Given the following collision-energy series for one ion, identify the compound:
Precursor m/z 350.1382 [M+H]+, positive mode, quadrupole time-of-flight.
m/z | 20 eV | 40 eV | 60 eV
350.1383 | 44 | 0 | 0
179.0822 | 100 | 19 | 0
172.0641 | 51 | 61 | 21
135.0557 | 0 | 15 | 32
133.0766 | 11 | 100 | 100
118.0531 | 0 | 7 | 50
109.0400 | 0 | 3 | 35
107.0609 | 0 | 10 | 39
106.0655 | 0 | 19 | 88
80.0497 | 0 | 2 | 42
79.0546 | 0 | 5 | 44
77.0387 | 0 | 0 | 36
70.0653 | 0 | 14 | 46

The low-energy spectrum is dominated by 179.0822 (C9H11N2O2+), the high-energy spectrum by 133.0766 (C8H9N2+).
Main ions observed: 179.0822 C9H11N2O2+; 172.0641 C7H11ClN3+; 135.0557 C7H7N2O+; 133.0766 C8H9N2+; 118.0531 C7H6N2+; 109.0400 C5H5N2O+; 107.0609 C6H7N2+; 106.0655 C7H8N+. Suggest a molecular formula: C16H20ClN5O2. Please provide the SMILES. O=C(c1c[nH]nc1C1CCOCC1)N1CCC(n2cc(Cl)cn2)C1.
